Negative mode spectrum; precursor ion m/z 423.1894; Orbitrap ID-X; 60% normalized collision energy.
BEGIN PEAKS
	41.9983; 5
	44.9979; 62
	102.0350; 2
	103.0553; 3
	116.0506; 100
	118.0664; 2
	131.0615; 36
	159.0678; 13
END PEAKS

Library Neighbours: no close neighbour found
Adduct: [M+HCOO]-
Neutral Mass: 378.1917
Formula: C19H22N8O
Fragments: 159.0678 C8H7N4-; 131.0615 C8H7N2-; 41.9983 CNO-
Smiles: C(=O)(Cn1nnc(-c2ccc(C)cc2)n1)NC1CCCN(c2cccnn2)C1
